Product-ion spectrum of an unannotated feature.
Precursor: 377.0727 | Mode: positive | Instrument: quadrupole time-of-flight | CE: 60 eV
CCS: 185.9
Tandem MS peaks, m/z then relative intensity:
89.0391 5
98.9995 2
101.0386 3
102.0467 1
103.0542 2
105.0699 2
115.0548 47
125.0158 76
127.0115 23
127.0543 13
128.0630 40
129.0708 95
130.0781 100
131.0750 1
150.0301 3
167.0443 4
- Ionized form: [M+H]+
- What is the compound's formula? C18H17ClN2O3S
- Write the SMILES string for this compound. O=S(=O)(Cc1noc2ccccc12)NC(c1ccc(Cl)cc1)C1CC1
